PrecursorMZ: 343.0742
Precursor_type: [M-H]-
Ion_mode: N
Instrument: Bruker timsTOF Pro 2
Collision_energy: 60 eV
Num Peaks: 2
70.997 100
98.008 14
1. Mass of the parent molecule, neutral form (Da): 344.0806
2. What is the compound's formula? C15H15F3N2O2S
3. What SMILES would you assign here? c1nc(C)c(C(=O)NC(COC)c2cccc(C(F)(F)F)c2)s1
